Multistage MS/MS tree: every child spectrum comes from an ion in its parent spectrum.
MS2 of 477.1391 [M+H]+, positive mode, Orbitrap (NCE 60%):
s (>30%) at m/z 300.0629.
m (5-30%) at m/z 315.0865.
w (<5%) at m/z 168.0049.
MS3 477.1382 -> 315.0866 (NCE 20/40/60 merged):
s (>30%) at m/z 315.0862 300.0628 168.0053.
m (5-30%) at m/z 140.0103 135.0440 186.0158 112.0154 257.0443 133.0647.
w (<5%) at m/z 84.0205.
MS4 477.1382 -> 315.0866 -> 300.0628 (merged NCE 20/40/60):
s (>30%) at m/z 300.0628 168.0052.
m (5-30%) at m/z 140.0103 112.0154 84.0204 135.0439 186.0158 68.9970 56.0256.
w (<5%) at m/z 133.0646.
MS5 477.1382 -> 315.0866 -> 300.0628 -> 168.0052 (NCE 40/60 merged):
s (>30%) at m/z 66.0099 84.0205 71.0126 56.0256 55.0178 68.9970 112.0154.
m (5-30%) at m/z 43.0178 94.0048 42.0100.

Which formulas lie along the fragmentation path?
C23H25O11+ -(C6H10O5)-> C17H15O6+ -(CH3)-> C16H12O6+
Suggest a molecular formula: C23H24O11
Can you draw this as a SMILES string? COc1ccc(-c2cc(=O)c3c(O)c(OC)c(OC4OC(CO)C(O)C(O)C4O)cc3o2)cc1
What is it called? linaroside
Where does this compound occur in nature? Linaria sessilis, Linaria kokanica and others
